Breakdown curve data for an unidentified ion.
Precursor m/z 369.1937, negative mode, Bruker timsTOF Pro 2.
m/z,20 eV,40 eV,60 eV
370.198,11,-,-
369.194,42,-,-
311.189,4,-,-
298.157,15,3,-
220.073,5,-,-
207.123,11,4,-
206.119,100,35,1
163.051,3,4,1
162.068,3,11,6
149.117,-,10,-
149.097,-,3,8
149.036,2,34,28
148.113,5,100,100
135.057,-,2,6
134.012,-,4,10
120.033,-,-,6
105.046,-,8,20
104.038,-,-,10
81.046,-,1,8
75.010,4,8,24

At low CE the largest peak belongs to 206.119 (C12H16NO2-); by high CE, 148.113 (C10H14N-) is largest.
{"adduct": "[M-H]-", "fragments": "298.157 C17H20N3O2-; 206.119 C12H16NO2-; 162.068 C8H8N3O-; 149.036 C7H5N2O2-; 148.113 C10H14N-; 105.046 C6H5N2-", "formula": "C20H26N4O3", "smiles": "CCc1ccc(CC)c(NC(=O)C2OCC(=O)N(C)C2c2cnn(C)c2)c1", "name": "rac-(2R,3S)-N-(2,5-diethylphenyl)-4-methyl-3-(1-methyl-1H-pyrazol-4-yl)-5-oxomorpholine-2-carboxamide"}
